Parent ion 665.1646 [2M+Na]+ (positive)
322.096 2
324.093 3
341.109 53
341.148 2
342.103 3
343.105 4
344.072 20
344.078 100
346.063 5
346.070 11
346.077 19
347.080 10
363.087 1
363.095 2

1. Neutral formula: C15H16ClN3O3
2. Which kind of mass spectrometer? Bruker timsTOF Pro 2
3. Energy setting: 20 eV
4. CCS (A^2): 243.4
